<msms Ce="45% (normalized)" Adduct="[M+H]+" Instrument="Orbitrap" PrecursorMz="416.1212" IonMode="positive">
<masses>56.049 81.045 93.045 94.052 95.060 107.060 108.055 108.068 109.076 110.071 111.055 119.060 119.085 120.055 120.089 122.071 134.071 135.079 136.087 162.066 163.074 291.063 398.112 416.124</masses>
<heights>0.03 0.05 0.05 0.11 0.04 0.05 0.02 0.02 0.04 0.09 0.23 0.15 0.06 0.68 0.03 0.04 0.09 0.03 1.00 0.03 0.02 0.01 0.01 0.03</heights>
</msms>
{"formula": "C21H16F3N3O3", "smiles": "c1(-c2ccc3c(c2)C(=O)N(Cc2ncccn2)CCO3)ccc(OC(F)(F)F)cc1", "name": "Eleclazine"}
